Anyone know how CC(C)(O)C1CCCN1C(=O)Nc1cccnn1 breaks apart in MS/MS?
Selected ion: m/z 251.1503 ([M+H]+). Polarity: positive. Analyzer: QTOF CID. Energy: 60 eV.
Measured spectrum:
above 30% of base peak: 84.081 [C5H10N+]; 96.081 [C6H10N+]; 97.089 [C6H11N+]; 112.113 [C7H14N+]; 122.035 [C5H4N3O+]
5-30%: 68.050 [C4H6N+]; 79.030 [C4H3N2+]; 82.066 [C5H8N+]; 95.086 [C7H11+]; 96.056 [C4H6N3+]; 110.097 [C7H12N+]
below 5%: 67.055 [C5H7+]; 77.039; 80.050 [C5H6N+]; 93.070 [C7H9+]; 94.066 [C6H8N+]
Collision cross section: 154.8
